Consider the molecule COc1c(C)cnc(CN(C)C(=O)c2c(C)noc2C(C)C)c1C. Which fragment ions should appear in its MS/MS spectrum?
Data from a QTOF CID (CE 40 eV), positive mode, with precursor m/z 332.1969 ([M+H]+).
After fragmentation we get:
High (30-100%) at m/z 152.071 [C8H10NO2+]; 120.081 [C8H10N+].
Mid (5-30%) at m/z 150.092 [C9H12NO+]; 82.029 [C4H4NO+]; 93.070; 71.050; 77.039.
Low (0-5%) at m/z 91.055 [C7H7+].
CCS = 181.9
